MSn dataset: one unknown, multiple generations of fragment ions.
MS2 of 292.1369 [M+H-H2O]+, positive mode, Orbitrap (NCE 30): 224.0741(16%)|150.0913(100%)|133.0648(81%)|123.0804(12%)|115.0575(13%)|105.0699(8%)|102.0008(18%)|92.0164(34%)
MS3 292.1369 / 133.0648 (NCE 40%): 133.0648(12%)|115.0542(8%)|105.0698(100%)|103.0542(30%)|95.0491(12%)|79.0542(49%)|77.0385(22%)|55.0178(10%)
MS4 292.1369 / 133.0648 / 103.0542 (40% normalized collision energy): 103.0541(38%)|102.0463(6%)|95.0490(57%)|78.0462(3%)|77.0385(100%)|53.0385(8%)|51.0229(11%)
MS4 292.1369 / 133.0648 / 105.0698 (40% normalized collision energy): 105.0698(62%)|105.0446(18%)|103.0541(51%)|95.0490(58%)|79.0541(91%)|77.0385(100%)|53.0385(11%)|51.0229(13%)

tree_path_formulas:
C16H22NO2S+, minus C7H13NOS gives C9H9O+, minus CH2O gives C8H7+
C16H22NO2S+, minus C7H13NOS gives C9H9O+, minus CO gives C8H9+
formula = C16H23NO3S
smiles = O=C(CSC1CCCC1)NCC1(O)CCCc2occc21
name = 2-(cyclopentylsulfanyl)-N-[(4-hydroxy-4,5,6,7-tetrahydro-1-benzofuran-4-yl)methyl]acetamide
